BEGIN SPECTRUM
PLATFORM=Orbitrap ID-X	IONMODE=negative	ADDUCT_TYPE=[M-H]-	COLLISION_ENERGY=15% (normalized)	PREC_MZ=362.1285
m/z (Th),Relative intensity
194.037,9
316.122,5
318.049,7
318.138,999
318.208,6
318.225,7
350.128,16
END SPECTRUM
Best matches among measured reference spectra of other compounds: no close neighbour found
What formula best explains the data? C18H22ClN3O3
Assign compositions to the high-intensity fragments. 318.138 C17H21ClN3O-
Functional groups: carboxylic acid, amide, benzene ring, pyrazole, aryl chloride
Structure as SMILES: CCC(NC(=O)Cc1c(C)nn(C)c1C)(C(=O)O)c1ccc(Cl)cc1
